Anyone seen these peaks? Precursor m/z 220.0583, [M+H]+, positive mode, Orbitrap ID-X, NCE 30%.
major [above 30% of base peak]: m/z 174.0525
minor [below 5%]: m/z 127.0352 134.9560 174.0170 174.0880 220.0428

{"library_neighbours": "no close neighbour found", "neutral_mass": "219.0507", "candidate_formulas": "C9H8F3NO2 (+1.4 ppm), C7H5N7O2 (+2.5 ppm), C12H10FNS (-3.5 ppm), C6H9F4NO3 (-3.8 ppm), C7H13N3OS2 (+4.7 ppm)", "formula": "C9H8F3NO2", "fragments": "174.0525 C8H7F3N+", "smiles": "C(Nc1cccc(C(F)(F)F)c1)C(=O)O"}
